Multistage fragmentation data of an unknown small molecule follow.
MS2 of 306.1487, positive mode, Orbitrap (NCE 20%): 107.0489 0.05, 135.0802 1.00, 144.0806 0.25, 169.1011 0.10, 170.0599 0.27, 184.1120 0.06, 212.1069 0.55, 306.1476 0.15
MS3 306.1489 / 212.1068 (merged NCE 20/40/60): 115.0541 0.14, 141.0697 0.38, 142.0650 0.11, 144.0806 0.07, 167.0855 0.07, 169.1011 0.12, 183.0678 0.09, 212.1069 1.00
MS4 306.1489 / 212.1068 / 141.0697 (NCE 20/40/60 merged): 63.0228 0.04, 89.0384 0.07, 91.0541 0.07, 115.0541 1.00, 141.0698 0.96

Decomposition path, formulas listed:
C20H20NO2+, minus C6H6O gives C14H14NO+
Q: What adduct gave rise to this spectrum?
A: [M+H]+
Q: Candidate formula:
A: C20H19NO2
Q: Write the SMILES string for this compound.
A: CCC(Oc1ccccc1)C(=O)Nc1cccc2ccccc12
Q: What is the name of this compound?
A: N-(1-naphthyl)-2-phenoxybutanamide
